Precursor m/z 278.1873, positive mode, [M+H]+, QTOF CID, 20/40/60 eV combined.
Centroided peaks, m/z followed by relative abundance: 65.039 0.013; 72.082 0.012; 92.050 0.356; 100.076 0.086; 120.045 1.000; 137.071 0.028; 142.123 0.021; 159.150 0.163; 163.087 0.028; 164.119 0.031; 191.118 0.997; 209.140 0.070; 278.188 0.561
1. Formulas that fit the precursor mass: C12H24FN3O3 (-0.5 ppm), C14H28ClNO2 (-3.0 ppm), C15H23N3O2 (+3.6 ppm), C10H21F2N7 (-9.5 ppm); 9 CHNOPSFCl formulas within 10 ppm
2. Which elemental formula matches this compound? C15H23N3O2
3. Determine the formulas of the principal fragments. 191.118 C11H15N2O+, 164.119 C9H14N3+, 159.150 C8H19N2O+, 120.045 C7H6NO+, 100.076 C5H10NO+, 92.050 C6H6N+
4. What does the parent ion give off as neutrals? C4H9NO (morpholine) to 191.118
5. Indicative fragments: 100.076 = methylene-morpholinium
6. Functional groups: amide, tertiary amine, pyridine, morpholine
7. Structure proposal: C1COCCN1CCC(C)NC(=O)Cc1cccnc1
8. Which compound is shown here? N-[4-(morpholin-4-yl)butan-2-yl]-2-(pyridin-3-yl)acetamide
